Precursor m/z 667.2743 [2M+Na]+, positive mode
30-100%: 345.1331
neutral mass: 322.1430
formula: C18H18N4O2
precursor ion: C36H36N8NaO4+
fragments: 345.1331 C18H18N4NaO2+
instrument: Bruker timsTOF Pro 2
collision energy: stepped 20/40/60 eV
ccs: 263.6
